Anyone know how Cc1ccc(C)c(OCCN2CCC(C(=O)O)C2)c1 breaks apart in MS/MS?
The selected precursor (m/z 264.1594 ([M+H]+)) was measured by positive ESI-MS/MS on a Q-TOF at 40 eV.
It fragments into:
mz,intensity,formula
96.0815,100,C6H10N+
142.0871,78,C7H12NO2+
87.0318,20,C3H5NO2+
124.0762,17,C7H10NO+
70.0654,12,C4H8N+
94.0662,11,C6H8N+
69.0338,8,C4H5O+
105.0706,8,C8H9+
68.0495,6,C4H6N+
79.0544,5,C6H7+
98.0605,5,C5H8NO+
149.0967,5,C10H13O+
98.0973,5,C6H12N+
77.0386,4,C6H5+
69.0213,4,C3H3NO+
115.0638,4,C5H9NO2+
125.0844,4,C7H11NO+
81.0577,4,C5H7N+
82.0651,3,C5H8N+
91.0550,3,C7H7+
Collision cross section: 165.2
